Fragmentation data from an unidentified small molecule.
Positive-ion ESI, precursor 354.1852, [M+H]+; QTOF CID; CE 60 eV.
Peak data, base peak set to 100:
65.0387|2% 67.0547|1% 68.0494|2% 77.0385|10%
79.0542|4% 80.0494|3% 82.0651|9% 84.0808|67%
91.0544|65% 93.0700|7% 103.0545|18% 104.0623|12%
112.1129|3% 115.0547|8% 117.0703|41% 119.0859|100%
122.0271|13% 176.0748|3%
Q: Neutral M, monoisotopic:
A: 353.1773
Q: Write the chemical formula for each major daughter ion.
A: 122.0271 C3H8NO2S+; 119.0859 C9H11+; 117.0703 C9H9+; 104.0623 C8H8+; 103.0545 C8H7+; 91.0544 C7H7+; 84.0808 C5H10N+; 77.0385 C6H5+
Q: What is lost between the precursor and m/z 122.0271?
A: C14H20N2O
Q: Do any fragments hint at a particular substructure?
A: 91.0544 = benzyl/tropylium, 84.0808 = tetrahydropyridinium (piperidine type), 77.0385 = phenyl
Q: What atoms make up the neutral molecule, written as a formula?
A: C17H27N3O3S
Q: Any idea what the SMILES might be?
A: CCS(=O)(=O)N1CCC(NC(=O)NC(C)c2ccccc2C)CC1
